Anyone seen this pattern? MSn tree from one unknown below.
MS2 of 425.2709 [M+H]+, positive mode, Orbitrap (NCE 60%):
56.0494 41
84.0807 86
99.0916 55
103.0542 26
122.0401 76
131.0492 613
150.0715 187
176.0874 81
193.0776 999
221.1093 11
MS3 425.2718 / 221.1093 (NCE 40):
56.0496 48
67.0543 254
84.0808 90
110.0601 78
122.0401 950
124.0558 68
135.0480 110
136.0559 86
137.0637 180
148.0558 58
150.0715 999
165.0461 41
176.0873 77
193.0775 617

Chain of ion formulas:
C25H34FN4O+, minus C13H20N2 gives C12H14FN2O+
Formula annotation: C25H33FN4O
Propose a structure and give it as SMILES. CC1CN(Cc2ccc(CC(=O)N3CCC(Nc4cccc(F)c4)CC3)cc2)CCN1
Record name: Camicinal
